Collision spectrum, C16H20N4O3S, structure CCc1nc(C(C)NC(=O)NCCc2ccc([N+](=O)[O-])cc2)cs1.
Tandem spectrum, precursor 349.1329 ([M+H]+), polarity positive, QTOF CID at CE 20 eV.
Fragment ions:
140.0534  1.000
157.0798  0.251
183.0594  0.131
349.1337  0.093
Ion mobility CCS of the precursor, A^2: 170.2
